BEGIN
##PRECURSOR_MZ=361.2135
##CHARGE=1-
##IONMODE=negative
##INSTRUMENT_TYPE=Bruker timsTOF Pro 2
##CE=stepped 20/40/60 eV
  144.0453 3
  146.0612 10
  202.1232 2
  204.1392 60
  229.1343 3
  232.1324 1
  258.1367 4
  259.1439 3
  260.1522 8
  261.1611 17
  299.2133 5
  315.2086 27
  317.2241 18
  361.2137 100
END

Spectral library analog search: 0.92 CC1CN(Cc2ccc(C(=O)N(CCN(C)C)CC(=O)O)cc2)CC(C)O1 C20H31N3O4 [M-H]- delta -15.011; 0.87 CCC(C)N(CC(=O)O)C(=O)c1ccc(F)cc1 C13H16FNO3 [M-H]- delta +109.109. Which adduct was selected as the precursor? [M-H]-. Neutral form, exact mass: 362.2206. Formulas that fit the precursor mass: C20H30N2O4 (+0.6 ppm), C10H28F2N8O4 (+1.7 ppm), C18H29F3N2O2 (+7.4 ppm), C13H30ClF3N6 (+9.7 ppm); 31 CHNOPSFCl formulas within 10 ppm. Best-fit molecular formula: C20H30N2O4. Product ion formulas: 317.2241 C19H29N2O2-; 315.2086 C19H27N2O2-; 261.1611 C15H21N2O2-; 204.1392 C13H18NO-; 146.0612 C9H8NO-. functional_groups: carboxylic acid; amide; tertiary amine; benzene ring; morpholine. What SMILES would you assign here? C(C)(CC)N(CC(=O)O)C(=O)c1ccc(CN2CC(C)OC(C)C2)cc1. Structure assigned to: 2-[N-(butan-2-yl)-1-{4-[(2,6-dimethylmorpholin-4-yl)methyl]phenyl}formamido]acetic acid.
